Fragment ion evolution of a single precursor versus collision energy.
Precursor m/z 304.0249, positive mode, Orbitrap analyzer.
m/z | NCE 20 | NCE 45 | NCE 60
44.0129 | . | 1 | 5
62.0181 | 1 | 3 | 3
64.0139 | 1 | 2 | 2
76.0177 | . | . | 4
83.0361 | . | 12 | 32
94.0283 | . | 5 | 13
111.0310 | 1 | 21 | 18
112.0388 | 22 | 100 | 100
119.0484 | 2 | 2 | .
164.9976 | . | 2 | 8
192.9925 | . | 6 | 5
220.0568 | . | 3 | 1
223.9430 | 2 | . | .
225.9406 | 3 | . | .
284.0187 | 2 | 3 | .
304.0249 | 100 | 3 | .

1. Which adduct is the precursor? [M+H]+
2. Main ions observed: 94.0283 C5H4NO+
3. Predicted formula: C12H8F3NO3S
4. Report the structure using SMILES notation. O=S(=O)(c1cccc(C(F)(F)F)c1)c1ccc(O)cn1
